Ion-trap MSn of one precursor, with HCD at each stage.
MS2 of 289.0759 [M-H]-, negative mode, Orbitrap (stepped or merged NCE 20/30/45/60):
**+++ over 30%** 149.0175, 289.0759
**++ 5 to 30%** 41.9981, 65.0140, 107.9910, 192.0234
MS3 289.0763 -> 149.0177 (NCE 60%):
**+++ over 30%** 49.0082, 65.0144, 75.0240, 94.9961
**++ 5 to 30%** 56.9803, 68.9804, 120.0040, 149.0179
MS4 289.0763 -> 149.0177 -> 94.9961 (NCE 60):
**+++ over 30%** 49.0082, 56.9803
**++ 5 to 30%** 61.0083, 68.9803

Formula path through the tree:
C13H13N4O2S- -(C6H8N2O2)-> C7H5N2S- -(C2H2N2)-> C5H3S-
Neutral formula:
C13H14N4O2S
Tentative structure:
NC(=O)C1CCN(C(=O)c2cc(-c3cccs3)[nH]n2)C1
Give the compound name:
1-[3-(thiophen-2-yl)-1H-pyrazole-5-carbonyl]pyrrolidine-3-carboxamide
